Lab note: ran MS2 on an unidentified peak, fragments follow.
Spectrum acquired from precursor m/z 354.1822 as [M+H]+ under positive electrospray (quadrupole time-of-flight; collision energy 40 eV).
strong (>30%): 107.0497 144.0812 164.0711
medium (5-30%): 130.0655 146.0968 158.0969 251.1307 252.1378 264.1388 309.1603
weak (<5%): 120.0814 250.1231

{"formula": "C20H23N3O3", "groups": "amide; aniline nitrogen; benzene ring", "smiles": "CC1CC(C(N)=O)c2ccccc2N1Cc1cccc(OCC(N)=O)c1"}
